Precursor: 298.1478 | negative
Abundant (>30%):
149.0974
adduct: [M-H]-
formula: C15H25NO3S
fragments: 149.0974 C10H13O-
smiles: CC(C)(C)c1ccc(OCCNS(=O)(=O)C(C)C)cc1
instrument: Bruker timsTOF Pro 2
collision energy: 20 eV
ccs: 182.8
